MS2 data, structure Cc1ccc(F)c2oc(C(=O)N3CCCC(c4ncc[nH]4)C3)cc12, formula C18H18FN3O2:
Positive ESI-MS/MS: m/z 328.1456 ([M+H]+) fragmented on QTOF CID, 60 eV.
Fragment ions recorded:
75.024 7
81.045 12
82.053 5 C4H6N2+
95.061 7
101.039 22 C8H5+
106.053 5 C6H6N2+
107.061 6 C6H7N2+
108.068 3 C6H8N2+
119.061 20 C7H7N2+
120.068 17 C7H8N2+
121.045 100 C8H6F+
121.076 7 C7H9N2+
122.084 5 C7H10N2+
133.076 5 C8H9N2+
135.092 13 C8H11N2+
177.035 57 C10H6FO2+
